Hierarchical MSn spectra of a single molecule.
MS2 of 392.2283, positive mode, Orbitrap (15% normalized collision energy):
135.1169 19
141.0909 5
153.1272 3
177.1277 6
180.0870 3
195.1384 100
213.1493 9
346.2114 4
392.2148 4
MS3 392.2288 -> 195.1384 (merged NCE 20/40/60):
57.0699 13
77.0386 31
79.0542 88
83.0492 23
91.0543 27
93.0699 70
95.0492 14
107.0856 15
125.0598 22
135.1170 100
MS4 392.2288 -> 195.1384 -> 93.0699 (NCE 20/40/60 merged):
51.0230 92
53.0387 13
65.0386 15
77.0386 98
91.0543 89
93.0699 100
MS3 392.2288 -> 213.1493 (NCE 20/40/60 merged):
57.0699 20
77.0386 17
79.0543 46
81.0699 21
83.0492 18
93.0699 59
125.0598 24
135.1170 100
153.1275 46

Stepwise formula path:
C18H34NO8+ -(C6H15NO6)-> C12H19O2+ -(C5H10O2)-> C7H9+
C18H34NO8+ -(C6H13NO5)-> C12H21O3+
Precursor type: [M+NH4]+. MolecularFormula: C18H30O8. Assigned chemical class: Fatty Acyls / Fatty acyl glycosides. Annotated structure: CCC=CCC1C(CC(=O)O)CCC1OC1OC(CO)C(O)C(O)C1O.
